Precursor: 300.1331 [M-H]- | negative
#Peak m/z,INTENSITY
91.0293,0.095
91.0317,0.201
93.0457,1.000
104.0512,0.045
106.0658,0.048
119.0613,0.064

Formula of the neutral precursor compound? C14H18F3N3O. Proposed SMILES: CNC(=O)c1cccnc1NC1CCCC(C(F)(F)F)C1. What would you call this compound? N-methyl-2-{[3-(trifluoromethyl)cyclohexyl]amino}pyridine-3-carboxamide. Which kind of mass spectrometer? Bruker timsTOF Pro 2. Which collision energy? 60 eV. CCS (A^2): 164.6.
